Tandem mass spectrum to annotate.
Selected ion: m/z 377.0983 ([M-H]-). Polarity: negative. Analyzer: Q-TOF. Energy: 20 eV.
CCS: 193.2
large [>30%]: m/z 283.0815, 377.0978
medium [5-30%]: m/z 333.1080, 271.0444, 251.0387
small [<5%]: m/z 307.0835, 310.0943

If [M-H]- is correct, the neutral compound is 377.0983 + 1.0073 = 378.1056 Da.
153 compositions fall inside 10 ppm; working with C16H13F3N6O2 (+1.0 ppm; RDBE 12).
My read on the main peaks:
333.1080 C15H12F3N6-, loss of CO2
283.0815 C12H10F3N4O-, loss of C4H2N2O
271.0444 C10H6F3N4O2-, loss of C6H6N2
251.0387 C10H5F2N4O2-, loss of C6H7FN2
Substructures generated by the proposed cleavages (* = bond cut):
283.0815 *c1noc(C2(C(F)(F)F)CCN(c3ccccn3)C2)n1
Spectrum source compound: Oc1cc(-c2noc(C3(C(F)(F)F)CCN(c4ccccn4)C3)n2)ncn1, C16H13F3N6O2.
